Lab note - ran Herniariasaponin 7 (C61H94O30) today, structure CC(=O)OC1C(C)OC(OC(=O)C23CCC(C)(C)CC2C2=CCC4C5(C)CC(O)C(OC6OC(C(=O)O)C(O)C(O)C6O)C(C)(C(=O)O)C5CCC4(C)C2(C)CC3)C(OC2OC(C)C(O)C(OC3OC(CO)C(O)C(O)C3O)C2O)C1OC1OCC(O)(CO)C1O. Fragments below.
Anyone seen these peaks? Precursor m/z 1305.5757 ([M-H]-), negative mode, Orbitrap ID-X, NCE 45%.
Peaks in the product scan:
59.013 18 C2H3O2-
71.013 41 C3H3O2-
72.993 81 C2HO3-
73.029 24 C3H5O2-
85.029 53 C4H5O2-
89.024 20 C3H5O3-
95.014 12 C5H3O2-
101.024 29 C4H5O3-
103.003 25 C3H3O4-
113.024 100 C5H5O3-
131.035 16 C5H7O4-
193.035 41 C6H9O7-
